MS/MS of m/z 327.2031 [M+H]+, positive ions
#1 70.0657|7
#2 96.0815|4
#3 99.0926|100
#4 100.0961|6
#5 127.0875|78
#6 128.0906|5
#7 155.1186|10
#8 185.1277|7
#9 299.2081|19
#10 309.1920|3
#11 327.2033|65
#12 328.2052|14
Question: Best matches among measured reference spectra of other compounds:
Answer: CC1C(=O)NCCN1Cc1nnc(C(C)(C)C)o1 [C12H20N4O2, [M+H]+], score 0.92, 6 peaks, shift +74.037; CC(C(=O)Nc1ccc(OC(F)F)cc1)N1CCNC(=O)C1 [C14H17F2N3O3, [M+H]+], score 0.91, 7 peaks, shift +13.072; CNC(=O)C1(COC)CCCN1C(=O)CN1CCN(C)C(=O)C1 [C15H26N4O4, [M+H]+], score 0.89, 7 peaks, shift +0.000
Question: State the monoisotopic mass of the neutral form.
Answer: 326.1954
Question: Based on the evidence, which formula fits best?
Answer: C15H26N4O4
Question: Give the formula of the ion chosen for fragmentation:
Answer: C15H27N4O4+
Question: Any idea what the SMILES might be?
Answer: CNC(=O)CC1(O)CCCN(C(=O)CN2CCN(C)C(=O)C2)C1
Question: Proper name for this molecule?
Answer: 2-{3-hydroxy-1-[2-(4-methyl-3-oxopiperazin-1-yl)acetyl]piperidin-3-yl}-N-methylacetamide
Question: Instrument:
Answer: Bruker timsTOF Pro 2
Question: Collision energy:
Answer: stepped 20/40/60 eV
Question: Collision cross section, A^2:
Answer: 175.9
